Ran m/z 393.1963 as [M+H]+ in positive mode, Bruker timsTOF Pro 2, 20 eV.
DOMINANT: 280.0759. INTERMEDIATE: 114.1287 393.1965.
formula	C19H28N4O3S
smiles	c1ccc2[nH]c(=O)n(C3CCN(S(=O)(=O)N4CC(C)CC(C)C4)CC3)c2c1
